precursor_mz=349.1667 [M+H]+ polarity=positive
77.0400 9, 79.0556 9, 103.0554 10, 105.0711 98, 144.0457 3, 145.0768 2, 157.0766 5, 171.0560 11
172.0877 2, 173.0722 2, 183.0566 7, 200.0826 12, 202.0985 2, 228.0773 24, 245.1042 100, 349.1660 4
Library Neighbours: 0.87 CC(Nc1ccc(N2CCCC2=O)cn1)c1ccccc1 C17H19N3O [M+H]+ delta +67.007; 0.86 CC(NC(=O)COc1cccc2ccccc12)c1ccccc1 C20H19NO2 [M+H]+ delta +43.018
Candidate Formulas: C11H22FN8O2P (+2.0 ppm), C20H20N4O2 (+2.3 ppm), C15H26FN2O4P (-5.7 ppm), C17H26F2O3S (+6.8 ppm), C14H25ClN4O4 (+8.6 ppm); 61 CHNOPSFCl formulas within 10 ppm
Formula: C20H20N4O2
Rdbe: 13
Smiles: CC(NC(=O)Cn1cc(C(N)=O)c(-c2ccccc2)n1)c1ccccc1
Instrument: Bruker timsTOF Pro 2
Collision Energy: stepped 20/40/60 eV
Ccs: 193.4
